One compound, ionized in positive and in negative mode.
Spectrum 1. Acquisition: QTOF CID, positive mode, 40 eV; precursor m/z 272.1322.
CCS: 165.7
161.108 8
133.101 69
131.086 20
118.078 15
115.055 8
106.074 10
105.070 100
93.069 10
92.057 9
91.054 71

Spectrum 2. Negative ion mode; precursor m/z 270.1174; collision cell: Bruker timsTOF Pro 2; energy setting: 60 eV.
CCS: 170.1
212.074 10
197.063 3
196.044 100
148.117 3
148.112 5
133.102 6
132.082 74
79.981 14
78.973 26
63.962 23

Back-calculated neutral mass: 271.1249 from 272.1322 as [M+H]+, 271.1247 from 270.1174 as [M-H]-.
- Which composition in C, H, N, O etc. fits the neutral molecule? C13H21NO3S
- Key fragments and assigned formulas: from the [M-H]- precursor, 212.074 C10H14NO2S-; 196.044 C9H10NO2S-; 79.981 H2NO2S-; 78.973 HNO2S-; 63.962 O2S-
- Best-matching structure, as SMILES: S(=O)(=O)(NCC(C)O)c1ccc(C(C)(C)C)cc1
